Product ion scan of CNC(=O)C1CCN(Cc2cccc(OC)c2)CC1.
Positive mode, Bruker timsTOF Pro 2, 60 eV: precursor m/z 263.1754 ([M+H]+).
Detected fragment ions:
data <- data.frame(mz_values = c(65.0392, 77.0389, 78.0468, 82.0659, 91.0547, 106.0417, 121.0653),
  intensity_values = c(12, 33, 43, 4, 100, 13, 48))
CCS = 162.1
